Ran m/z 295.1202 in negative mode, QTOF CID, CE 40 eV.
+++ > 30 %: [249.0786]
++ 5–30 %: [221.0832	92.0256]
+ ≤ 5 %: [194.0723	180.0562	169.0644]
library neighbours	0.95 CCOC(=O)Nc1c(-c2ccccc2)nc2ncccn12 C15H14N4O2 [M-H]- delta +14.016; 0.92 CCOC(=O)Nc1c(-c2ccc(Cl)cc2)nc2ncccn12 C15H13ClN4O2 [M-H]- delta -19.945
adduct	[M-H]-
candidate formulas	C16H16N4O2 (+0.5 ppm), C13H25FO2S2 (-1.8 ppm), C16H24OS2 (+2.1 ppm), C12H24O6S (-6.4 ppm); 30 CHNOPSFCl formulas within 10 ppm
formula	C16H16N4O2
fragments	249.0786 C14H9N4O-, 221.0832 C13H9N4-, 194.0723 C12H8N3-
smiles	O(CC)C(=O)Nc1c(-c2ccc(C)cc2)nc2ncccn12
